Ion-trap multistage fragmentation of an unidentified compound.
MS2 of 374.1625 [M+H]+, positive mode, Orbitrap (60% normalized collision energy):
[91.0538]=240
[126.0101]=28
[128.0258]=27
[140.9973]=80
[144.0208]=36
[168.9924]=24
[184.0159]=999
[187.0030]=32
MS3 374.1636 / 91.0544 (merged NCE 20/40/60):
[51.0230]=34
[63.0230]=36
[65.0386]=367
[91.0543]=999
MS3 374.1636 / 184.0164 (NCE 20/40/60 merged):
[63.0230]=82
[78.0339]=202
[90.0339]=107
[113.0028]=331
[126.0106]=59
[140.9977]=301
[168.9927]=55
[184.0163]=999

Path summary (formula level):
C20H25ClN3O2+, minus C13H18ClN3O2 gives C7H7+
C20H25ClN3O2+, minus C12H18N2 gives C8H7ClNO2+
{"formula": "C20H24ClN3O2", "class": "Piperidines / Benzylpiperidines", "name": "Clebopride", "smiles": "COc1cc(N)c(Cl)cc1C(=O)NC1CCN(Cc2ccccc2)CC1"}
